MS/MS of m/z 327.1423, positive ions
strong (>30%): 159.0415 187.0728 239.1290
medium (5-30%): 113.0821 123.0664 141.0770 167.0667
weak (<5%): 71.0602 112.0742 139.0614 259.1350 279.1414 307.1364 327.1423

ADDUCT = [M+H]+
CANDIDATE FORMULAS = C13H14N10O (-0.6 ppm), C15H17F3N4O (-1.3 ppm), C14H21F3O5 (+2.8 ppm); 26 CHNOPSFCl formulas within 5 ppm
FORMULA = C15H17F3N4O
PRECURSOR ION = C15H18F3N4O+
RDBE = 8
GROUPS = amide, benzene ring, trifluoromethyl
SMILES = Cc1nc(NC(=O)C(C)(C)c2cccc(C(F)(F)F)c2)nn1C
INSTRUMENT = Orbitrap ID-X
COLLISION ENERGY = NCE 45%
